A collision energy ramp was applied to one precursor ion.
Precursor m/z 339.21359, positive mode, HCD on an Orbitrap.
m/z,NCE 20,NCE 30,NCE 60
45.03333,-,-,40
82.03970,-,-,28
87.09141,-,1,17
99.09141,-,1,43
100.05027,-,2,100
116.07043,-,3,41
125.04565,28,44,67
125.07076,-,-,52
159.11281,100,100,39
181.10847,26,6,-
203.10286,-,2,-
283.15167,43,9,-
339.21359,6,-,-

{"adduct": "[M+H]+", "fragments": "283.15167 C11H19N6O3+; 181.10847 C8H13N4O+; 159.11281 C7H15N2O2+; 125.07076 C6H9N2O+; 125.04565 C4H5N4O+; 116.07043 C5H10NO2+; 99.09141 C5H11N2+; 87.09141 C4H11N2+", "formula": "C15H26N6O3", "smiles": "COCC(=O)N1CCN(C(=O)NCc2ncnn2C(C)(C)C)CC1"}
